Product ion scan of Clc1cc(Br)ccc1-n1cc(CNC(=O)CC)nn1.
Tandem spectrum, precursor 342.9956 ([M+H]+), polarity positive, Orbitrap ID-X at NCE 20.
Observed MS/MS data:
mz_values <- c(163.0185, 241.9371, 258.9635, 259.9475, 286.9700, 342.9958)
intensity_values <- c(100, 19, 14, 7, 48, 8)
assignment <- c(NA, NA, NA, NA, "C9H9BrClN4+", "C12H13BrClN4O+")
